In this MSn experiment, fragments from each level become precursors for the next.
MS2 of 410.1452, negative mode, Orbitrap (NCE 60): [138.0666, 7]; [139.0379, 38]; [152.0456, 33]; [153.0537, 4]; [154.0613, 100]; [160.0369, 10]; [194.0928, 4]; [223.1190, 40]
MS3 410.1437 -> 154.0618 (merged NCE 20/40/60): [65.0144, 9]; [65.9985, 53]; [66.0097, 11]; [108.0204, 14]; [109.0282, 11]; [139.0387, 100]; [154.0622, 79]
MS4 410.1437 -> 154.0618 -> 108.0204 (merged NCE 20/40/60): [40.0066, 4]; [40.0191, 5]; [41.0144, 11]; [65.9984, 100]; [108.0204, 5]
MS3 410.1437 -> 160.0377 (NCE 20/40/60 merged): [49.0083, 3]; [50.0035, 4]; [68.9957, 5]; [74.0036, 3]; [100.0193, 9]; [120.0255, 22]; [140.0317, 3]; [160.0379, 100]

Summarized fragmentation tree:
C18H19F3N5O3- -(C12H11F3N2O)-> C6H8N3O2- -(C2H6O)-> C4H2N3O-
C18H19F3N5O3- -(C11H14N4O3)-> C7H5F3N-
What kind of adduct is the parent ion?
[M-H]-
Best-fit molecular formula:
C18H20F3N5O3
Structural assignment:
COc1cc(N2CCN(C(=O)Nc3cccc(C(F)(F)F)c3)CC2)nc(OC)n1
